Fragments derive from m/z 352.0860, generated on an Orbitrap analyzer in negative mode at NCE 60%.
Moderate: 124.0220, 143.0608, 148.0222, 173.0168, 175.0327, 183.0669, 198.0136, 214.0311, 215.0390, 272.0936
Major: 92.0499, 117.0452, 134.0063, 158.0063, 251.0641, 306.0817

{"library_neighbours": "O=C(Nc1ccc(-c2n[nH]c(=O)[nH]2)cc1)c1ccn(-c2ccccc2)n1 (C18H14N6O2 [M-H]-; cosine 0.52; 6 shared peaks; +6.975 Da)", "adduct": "[M+HCOO]-", "neutral_mass": "307.0892", "formula": "C16H13N5S", "fragments": "306.0817 C16H12N5S-, 215.0390 C10H7N4S-, 134.0063 C7H4NS-, 92.0499 C6H6N-", "smiles": "Nc1[nH]nc(Nc2ccccc2)c1-c1nc2ccccc2s1"}
